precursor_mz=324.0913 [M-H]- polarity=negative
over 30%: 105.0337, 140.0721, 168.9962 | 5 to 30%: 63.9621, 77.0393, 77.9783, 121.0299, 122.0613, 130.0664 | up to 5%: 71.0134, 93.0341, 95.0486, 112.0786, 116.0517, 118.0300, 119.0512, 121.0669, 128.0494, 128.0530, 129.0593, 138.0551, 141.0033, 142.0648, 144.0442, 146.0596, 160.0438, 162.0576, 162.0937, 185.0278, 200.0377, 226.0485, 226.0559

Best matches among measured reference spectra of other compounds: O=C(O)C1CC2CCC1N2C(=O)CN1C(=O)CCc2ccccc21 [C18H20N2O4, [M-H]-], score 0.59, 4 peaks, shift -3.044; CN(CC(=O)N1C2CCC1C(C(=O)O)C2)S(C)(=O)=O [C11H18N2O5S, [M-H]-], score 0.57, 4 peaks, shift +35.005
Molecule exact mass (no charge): 325.0984
Candidate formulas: C10H18Cl2FN7 (+0.3 ppm), C15H19NO5S (+0.6 ppm), C10H20ClF4N3S (-5.2 ppm), C13H22ClFNO3P (-7.4 ppm); 58 CHNOPSFCl formulas within 10 ppm
Write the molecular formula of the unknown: C15H19NO5S
Predicted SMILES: COCc1ccccc1S(=O)(=O)N1C2CCC1C(C(=O)O)C2
Instrument: Bruker timsTOF Pro 2
CE: 60 eV
CCS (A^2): 179.2
